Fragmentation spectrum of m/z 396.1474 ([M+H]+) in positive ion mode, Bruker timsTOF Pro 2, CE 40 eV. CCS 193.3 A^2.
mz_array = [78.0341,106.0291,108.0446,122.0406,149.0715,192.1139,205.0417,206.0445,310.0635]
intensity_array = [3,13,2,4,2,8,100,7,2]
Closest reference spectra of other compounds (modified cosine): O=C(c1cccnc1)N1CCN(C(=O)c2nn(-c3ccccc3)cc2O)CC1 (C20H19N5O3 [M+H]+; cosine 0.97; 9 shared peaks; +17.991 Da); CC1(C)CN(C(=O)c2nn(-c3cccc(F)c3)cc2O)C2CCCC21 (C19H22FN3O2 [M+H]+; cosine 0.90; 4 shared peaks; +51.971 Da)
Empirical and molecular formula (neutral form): C20H18FN5O3
Degree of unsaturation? 14
Structure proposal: O=C(c1cccnc1)N1CCN(C(=O)c2nn(-c3ccc(F)cc3)cc2O)CC1
Best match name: 1-(4-fluorophenyl)-3-[4-(pyridine-3-carbonyl)piperazine-1-carbonyl]-1H-pyrazol-4-ol
